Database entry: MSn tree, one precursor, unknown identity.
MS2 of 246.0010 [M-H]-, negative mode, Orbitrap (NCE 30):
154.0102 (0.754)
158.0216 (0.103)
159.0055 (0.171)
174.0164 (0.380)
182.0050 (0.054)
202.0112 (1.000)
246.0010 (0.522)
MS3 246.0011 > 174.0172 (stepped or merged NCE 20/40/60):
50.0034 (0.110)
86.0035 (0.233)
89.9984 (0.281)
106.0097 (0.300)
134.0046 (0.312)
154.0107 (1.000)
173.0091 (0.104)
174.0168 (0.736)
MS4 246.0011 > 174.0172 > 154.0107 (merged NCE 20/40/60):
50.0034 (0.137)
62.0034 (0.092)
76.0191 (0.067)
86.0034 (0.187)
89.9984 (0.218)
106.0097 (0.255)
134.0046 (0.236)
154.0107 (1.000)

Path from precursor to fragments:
C9H3F3NO4- -(C2O3)-> C7H3F3NO- -(FH)-> C7H2F2NO-
FORMULA	C9H4F3NO4
SMILES	O=C(O)c1cc2c(C(F)(F)F)cc(=O)[nH]c2o1
